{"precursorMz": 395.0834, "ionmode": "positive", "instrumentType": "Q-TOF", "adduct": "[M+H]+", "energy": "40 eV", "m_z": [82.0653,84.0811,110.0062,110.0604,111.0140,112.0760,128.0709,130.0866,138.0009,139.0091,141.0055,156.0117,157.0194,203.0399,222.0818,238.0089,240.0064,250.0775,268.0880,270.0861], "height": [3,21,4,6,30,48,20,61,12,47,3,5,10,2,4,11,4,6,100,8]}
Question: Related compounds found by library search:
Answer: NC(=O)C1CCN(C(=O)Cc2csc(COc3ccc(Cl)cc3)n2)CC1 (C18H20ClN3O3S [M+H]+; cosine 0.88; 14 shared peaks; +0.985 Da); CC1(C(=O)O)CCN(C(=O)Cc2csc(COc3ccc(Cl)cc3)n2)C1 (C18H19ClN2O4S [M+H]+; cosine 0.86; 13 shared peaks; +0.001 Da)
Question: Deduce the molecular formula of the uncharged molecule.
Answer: C18H19ClN2O4S
Question: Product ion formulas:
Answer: 250.0775 C12H14N2O2S+; 238.0089 C11H9ClNOS+; 138.0009 C6H4NOS+; 130.0866 C6H12NO2+; 128.0709 C6H10NO2+; 112.0760 C6H10NO+; 111.0140 C5H5NS+; 84.0811 C5H10N+
Question: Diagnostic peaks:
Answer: 84.0811 = tetrahydropyridinium (piperidine type)
Question: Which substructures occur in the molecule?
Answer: carboxylic acid, amide, benzene ring, piperidine, thiazole, aryl chloride
Question: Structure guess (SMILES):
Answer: C1CCC(C(=O)O)CN1C(=O)Cc1csc(COc2ccc(Cl)cc2)n1
